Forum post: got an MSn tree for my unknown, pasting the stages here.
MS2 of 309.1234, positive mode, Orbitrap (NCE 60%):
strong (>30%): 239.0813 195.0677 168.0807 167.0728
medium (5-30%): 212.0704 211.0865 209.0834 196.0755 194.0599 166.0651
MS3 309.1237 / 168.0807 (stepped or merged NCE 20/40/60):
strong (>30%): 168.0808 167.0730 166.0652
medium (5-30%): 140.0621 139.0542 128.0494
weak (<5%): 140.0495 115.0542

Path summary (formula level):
C18H17N2O3+, minus C6H7NO3 gives C12H10N+
adduct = [M+H]+
formula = C18H16N2O3
smiles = c1ccc2c(C(=O)NC3CCOC3)cc(-c3ccco3)nc2c1
